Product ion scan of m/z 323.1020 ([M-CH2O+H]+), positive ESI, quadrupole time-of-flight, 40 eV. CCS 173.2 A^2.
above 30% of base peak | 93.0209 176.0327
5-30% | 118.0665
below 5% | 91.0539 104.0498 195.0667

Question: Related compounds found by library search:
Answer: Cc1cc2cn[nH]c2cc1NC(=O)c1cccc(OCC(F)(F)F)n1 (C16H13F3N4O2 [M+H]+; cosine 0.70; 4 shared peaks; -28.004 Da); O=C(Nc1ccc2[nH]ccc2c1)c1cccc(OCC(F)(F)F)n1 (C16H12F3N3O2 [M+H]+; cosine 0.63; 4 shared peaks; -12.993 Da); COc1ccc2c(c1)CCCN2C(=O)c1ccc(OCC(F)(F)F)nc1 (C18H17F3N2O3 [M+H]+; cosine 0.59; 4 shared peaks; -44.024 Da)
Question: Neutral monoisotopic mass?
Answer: 352.1068
Question: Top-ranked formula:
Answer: C14H19F3N2O3S
Question: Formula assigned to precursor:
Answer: C13H18F3N2O2S+
Question: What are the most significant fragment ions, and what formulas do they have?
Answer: 176.0327 C7H5F3NO+, 93.0209 C5H3NO+
Question: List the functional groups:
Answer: sulfonamide; pyridine; trifluoromethyl
Question: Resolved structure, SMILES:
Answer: CN(C1CCCCC1)S(=O)(=O)c1ccc(OCC(F)(F)F)nc1
